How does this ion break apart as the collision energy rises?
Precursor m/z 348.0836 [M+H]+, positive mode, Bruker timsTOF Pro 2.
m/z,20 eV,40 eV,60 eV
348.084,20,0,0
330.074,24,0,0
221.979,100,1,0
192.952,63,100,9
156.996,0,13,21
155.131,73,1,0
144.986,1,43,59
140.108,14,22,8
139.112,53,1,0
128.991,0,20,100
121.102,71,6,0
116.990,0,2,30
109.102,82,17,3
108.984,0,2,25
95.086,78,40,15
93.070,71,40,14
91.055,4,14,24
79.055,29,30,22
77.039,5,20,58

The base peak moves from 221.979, C7H6ClFNO2S+, at the lowest energy to 128.991, C6H3ClF+, at the highest.
1. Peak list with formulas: 330.074 C15H18ClFNO2S+, 221.979 C7H6ClFNO2S+, 192.952 C6H3ClFO2S+, 156.996 C6H5O3S+, 155.131 C9H17NO+, 140.108 C8H14NO+, 139.112 C9H15O+, 128.991 C6H3ClF+
2. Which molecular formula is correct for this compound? C15H19ClFNO3S
3. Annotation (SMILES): O=S(=O)(NCC1CCOC2(CCC2)C1)c1ccc(Cl)cc1F
